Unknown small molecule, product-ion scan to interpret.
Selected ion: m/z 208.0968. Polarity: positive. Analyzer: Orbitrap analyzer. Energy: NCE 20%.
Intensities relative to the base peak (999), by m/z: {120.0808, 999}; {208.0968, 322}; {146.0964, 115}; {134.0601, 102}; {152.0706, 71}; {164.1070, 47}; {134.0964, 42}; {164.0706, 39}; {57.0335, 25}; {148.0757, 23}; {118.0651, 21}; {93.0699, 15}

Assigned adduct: [M+H]+. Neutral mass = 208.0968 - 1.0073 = 207.0895 Da.
Formula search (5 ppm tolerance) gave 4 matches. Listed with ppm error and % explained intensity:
C11H13NO3 -0.1 ppm, 100%
C6H14ClN5O +4.0 ppm, 2%
C5H14N5O2P +4.9 ppm, 89%
A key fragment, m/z 146.0964, matches C10H12N+ derived from C11H13NO3 and has no counterpart in C5H14N5O2P.
Top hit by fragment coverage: C11H13NO3 [-0.1 ppm, RDBE 6]
Fragment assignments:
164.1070 C10H14NO+, loss of carbon dioxide (CO2)
152.0706 C8H10NO2+, loss of C3H4O
146.0964 C10H12N+, loss of CH2O3
134.0601 C8H8NO+, loss of C3H6O2
120.0808 C8H10N+, loss of C3H4O3
What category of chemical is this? Toluenes
Which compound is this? Toloxatone, C11H13NO3, SMILES Cc1cccc(N2CC(CO)OC2=O)c1.
No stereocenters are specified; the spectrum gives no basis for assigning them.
